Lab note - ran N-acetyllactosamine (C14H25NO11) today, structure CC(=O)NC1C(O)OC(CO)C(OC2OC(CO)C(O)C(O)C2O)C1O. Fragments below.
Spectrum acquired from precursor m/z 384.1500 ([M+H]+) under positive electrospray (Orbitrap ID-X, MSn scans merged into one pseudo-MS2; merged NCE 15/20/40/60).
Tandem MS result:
Intense | 84.0442,96.0442,126.0547,138.0548,144.0653,168.0654,204.0867,222.0974
Moderate | 43.0178,69.0333,186.0760,366.1391
